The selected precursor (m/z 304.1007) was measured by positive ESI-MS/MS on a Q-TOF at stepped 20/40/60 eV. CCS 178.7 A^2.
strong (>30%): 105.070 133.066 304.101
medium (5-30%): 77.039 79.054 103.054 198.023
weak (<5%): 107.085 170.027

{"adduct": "[M+H]+", "neutral_mass": "303.0929", "fragments": "198.023 C8H8NO3S+, 133.066 C9H9O+, 105.070 C8H9+, 103.054 C8H7+, 79.054 C6H7+, 77.039 C6H5+", "formula": "C16H17NO3S", "groups": "amide; benzene ring", "smiles": "CCc1ccc(C(=O)Nc2cccc(S(C)(=O)=O)c2)cc1"}
